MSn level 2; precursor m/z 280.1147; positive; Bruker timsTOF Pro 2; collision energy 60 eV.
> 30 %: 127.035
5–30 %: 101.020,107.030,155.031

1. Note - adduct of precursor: [M+H-H2O]+
2. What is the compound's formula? C15H17F2NO3
3. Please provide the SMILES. O=C(O)CC1CCCCN1C(=O)c1ccc(C(F)F)cc1
